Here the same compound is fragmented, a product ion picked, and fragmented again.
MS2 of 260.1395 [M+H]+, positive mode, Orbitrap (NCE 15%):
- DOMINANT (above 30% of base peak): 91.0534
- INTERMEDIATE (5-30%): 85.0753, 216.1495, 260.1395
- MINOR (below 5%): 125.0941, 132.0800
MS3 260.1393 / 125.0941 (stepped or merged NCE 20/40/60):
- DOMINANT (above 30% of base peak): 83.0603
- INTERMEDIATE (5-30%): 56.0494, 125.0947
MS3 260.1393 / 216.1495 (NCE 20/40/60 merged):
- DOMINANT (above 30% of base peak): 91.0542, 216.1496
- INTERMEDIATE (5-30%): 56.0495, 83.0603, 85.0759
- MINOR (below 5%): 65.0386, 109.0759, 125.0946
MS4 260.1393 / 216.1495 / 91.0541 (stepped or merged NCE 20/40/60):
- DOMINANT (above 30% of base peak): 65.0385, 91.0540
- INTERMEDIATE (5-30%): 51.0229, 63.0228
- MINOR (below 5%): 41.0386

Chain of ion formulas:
C14H18N3O2+, minus C8H7O2 gives C6H11N3+
C14H18N3O2+, minus CO2 gives C13H18N3+, minus C6H11N3 gives C7H7+
formula: C14H17N3O2
smiles: c1(COC(=O)N2CCNCC2CC#N)ccccc1
